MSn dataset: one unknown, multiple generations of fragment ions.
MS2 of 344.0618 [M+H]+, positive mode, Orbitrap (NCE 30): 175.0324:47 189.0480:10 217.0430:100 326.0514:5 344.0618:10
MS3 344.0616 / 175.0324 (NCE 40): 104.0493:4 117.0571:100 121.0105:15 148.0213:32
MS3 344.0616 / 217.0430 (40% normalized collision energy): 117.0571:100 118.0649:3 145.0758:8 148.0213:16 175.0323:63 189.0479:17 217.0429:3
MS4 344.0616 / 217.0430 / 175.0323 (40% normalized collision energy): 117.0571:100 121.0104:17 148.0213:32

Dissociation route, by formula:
C17H15ClN3OS+, minus C8H8ClNO gives C9H7N2S+
C17H15ClN3OS+, minus C6H6ClN gives C11H9N2OS+, minus C2H2O gives C9H7N2S+
- Based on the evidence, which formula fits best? C17H14ClN3OS
- Output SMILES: O=C(CSc1ncc(-c2ccccc2)[nH]1)Nc1cccc(Cl)c1
